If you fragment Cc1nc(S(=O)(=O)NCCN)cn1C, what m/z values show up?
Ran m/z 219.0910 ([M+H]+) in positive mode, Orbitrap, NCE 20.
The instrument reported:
TALL: 97.0760 [C5H9N2+] 176.0491 [C5H10N3O2S+] 202.0648 [C7H12N3O2S+] 219.0914 [C7H15N4O2S+]
SHORT: 44.0495 [C2H6N+] 123.0224 [C2H7N2O2S+] 143.0276 [C5H7N2OS+] 159.0068 201.0807 [C7H13N4OS+]
